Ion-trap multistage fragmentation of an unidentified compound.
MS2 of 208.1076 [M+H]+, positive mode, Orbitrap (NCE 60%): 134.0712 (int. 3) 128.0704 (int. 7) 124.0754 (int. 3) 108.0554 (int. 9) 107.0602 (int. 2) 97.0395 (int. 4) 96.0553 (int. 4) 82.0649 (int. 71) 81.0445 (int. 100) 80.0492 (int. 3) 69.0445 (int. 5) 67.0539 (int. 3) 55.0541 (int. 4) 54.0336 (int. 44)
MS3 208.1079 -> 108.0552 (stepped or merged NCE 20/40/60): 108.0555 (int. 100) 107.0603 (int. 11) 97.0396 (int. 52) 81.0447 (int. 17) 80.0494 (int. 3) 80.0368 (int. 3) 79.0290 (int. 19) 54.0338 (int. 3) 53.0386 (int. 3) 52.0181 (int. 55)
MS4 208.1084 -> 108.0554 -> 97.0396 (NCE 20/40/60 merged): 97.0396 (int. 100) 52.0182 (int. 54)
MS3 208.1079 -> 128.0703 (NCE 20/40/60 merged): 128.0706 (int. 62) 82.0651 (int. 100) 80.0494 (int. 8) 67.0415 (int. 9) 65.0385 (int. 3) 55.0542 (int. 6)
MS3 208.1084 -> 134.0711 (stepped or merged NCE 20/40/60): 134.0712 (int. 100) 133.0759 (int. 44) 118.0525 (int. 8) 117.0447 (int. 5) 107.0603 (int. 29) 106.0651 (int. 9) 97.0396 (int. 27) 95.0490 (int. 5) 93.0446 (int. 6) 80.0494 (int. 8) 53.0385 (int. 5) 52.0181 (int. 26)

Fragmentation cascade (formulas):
C10H14N3O2+ -(C5H8O2)-> C5H6N3+
C10H14N3O2+ -(C4H4N2)-> C6H10NO2+
C10H14N3O2+ -(C3H6O2)-> C7H8N3+
1. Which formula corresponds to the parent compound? C10H13N3O2
2. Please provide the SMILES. O=C(O)C1CCN(c2cnccn2)CC1
